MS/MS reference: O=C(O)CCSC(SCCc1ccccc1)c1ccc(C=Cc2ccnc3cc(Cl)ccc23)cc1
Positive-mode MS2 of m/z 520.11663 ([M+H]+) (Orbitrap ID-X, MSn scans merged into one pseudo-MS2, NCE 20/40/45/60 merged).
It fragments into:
mz Abundance
44.97941 15
51.02297 9
77.03856 9
105.06976 46
154.06511 12
188.02638 13
191.06046 22
218.07150 8
230.09677 24
261.07722 44
264.05774 12
266.07342 11
274.06898 19
310.04551 100
414.10959 10
